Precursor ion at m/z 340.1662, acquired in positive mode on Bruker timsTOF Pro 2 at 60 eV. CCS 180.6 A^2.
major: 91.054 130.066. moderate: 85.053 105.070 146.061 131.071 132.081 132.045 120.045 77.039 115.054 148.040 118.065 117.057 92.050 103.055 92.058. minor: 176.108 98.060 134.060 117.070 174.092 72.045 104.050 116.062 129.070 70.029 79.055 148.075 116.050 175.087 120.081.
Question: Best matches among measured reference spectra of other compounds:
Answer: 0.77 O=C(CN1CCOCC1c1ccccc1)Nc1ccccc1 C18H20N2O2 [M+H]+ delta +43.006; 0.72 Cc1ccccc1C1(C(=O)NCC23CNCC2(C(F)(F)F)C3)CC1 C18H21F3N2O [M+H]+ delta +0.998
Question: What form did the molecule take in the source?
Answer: [M+H]+
Question: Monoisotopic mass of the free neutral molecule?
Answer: 339.1583
Question: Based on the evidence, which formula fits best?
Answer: C19H21N3O3
Question: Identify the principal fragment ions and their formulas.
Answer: 130.066 C9H8N+, 91.054 C7H7+, 85.053 C4H7NO+
Question: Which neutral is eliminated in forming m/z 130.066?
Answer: C10H14N2O3
Question: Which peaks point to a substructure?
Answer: 91.054 = benzyl/tropylium, 77.039 = phenyl
Question: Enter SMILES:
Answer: c1cccc(C2COCCN2CC(=O)Nc2ccccc2C(N)=O)c1
